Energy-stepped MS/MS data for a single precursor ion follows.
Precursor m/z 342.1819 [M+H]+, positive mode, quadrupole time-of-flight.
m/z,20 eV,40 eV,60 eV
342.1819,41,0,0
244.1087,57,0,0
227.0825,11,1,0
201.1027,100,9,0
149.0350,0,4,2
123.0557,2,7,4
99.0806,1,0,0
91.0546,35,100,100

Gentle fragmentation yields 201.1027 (C12H13N2O+) as the main ion, while stronger fragmentation makes 91.0546 (C7H7+) the main ion.
Label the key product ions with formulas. 244.1087 C13H14N3O2+, 227.0825 C13H11N2O2+, 201.1027 C12H13N2O+, 91.0546 C7H7+
Empirical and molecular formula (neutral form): C19H23N3O3
Inferred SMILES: c1cccc(COc2cc(NC(=O)NC3(C)CCOCC3)ccn2)c1
